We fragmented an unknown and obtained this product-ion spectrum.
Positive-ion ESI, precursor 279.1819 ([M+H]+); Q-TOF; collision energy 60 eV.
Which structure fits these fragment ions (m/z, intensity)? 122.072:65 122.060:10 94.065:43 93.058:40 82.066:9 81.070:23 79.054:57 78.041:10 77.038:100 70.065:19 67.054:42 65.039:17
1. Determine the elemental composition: C14H22N4O2
2. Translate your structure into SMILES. CN(CC1CCCCO1)C(=O)C1CCc2[nH]nnc2C1
3. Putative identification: N-methyl-N-[(oxan-2-yl)methyl]-4,5,6,7-tetrahydro-1H-1,2,3-benzotriazole-5-carboxamide
